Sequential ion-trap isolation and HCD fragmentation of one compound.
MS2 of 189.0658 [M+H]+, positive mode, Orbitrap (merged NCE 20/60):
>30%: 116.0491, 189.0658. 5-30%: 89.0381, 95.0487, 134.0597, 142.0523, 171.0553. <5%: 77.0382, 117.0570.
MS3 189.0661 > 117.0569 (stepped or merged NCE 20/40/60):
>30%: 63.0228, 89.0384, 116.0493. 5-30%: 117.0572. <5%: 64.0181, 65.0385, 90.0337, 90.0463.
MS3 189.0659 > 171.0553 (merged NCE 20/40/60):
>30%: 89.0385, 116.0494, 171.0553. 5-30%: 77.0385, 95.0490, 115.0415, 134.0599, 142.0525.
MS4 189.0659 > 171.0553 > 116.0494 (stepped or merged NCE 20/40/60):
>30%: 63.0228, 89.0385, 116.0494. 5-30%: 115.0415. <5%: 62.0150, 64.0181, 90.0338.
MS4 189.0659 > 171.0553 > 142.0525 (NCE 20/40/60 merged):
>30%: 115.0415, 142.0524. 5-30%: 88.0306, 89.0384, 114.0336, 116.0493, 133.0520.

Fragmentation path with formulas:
C10H9N2O2+ -(H2O)-> C10H7N2O+ -(C2HNO)-> C8H6N+
C10H9N2O2+ -(H2O)-> C10H7N2O+ -(CHO)-> C9H6N2+
What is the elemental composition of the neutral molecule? C10H8N2O2. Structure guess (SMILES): O=C(O)c1ccn(-c2ccccc2)n1.
